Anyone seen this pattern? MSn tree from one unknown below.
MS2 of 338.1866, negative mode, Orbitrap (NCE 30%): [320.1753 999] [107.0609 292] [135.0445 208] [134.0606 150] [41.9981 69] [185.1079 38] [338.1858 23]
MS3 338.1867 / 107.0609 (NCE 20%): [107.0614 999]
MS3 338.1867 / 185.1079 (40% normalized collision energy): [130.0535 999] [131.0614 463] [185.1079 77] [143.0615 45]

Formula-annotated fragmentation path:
C20H24N3O2-, minus C14H17NO2 gives C6H7N2-
C20H24N3O2-, minus C8H11NO2 gives C12H13N2-
ADDUCT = [M-H]-
FORMULA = C20H25N3O2
SMILES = Cc1ccc(C(=O)NCCCCCC(=O)Nc2ccccc2N)cc1
